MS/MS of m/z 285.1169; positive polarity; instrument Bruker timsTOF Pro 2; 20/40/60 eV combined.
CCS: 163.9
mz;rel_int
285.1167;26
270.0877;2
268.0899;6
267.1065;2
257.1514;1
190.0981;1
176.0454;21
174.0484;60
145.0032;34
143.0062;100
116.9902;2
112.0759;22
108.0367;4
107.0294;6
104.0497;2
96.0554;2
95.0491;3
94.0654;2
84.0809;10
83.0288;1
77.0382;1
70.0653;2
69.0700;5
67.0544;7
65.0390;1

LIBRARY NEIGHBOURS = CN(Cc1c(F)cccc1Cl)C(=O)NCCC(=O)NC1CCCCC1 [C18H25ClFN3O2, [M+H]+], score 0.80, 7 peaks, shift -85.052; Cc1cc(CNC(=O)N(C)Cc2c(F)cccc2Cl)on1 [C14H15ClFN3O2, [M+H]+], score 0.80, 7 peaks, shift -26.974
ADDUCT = [M+H]+
FORMULA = C14H18ClFN2O
FRAGMENTS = 268.0899 C14H16ClFNO+, 174.0484 C8H10ClFN+, 143.0062 C7H5ClF+, 112.0759 C6H10NO+, 107.0294 C7H4F+, 84.0809 C5H10N+, 69.0700 C5H9+, 67.0544 C5H7+
NEUTRAL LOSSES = H3N (ammonia) to 268.0899
SMILES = CN(Cc1ccc(F)cc1Cl)C(=O)C1CCCC1N
NAME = 2-amino-N-[(2-chloro-4-fluorophenyl)methyl]-N-methylcyclopentane-1-carboxamide
